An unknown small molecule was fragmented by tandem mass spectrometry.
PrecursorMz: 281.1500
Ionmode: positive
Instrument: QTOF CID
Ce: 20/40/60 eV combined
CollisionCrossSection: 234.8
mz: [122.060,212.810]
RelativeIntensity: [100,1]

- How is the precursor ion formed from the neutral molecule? [M+H]+
- Suggest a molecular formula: C14H20N2O4
- What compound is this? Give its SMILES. N(CC1(C(=O)O)CCOCC1)C(=O)c1ccc(C)n1C
